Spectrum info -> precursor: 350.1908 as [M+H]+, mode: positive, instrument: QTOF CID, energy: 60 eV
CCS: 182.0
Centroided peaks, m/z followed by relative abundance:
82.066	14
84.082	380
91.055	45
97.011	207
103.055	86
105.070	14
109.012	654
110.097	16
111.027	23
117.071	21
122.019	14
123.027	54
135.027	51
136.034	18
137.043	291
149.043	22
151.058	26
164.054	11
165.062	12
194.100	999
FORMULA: C18H27N3O2S
SMILES: CC(=O)N1CCN(C(=O)C(C)N2CCC(c3ccsc3)CC2)CC1
